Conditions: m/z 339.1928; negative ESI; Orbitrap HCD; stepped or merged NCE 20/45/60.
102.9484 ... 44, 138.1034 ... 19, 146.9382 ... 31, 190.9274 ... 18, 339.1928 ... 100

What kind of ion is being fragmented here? [M-H]-
Formula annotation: C18H24N6O
Precursor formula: C18H23N6O-
Please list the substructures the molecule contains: amide, primary amine, aniline nitrogen, benzene ring, pyrimidine
Top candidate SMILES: Cc1cccc(Nc2nc(NC3CCCCC3N)ncc2C(N)=O)c1
